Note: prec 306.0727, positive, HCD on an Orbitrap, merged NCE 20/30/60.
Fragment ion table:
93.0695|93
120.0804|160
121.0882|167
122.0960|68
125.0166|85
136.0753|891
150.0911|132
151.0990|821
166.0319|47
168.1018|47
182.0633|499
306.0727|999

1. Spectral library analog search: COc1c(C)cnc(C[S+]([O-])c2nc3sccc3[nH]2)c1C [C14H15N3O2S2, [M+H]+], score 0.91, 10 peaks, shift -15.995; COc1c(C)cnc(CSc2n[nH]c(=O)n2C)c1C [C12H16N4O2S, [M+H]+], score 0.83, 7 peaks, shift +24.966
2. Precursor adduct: [M+H]+
3. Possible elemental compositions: C14H15N3OS2 (-0.8 ppm), C7H12F4N5O2P (-3.4 ppm), C12H16ClNO6 (-3.9 ppm); 30 CHNOPSFCl formulas within 5 ppm
4. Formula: C14H15N3OS2
5. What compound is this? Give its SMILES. COc1c(C)cnc(CSc2nc3sccc3[nH]2)c1C
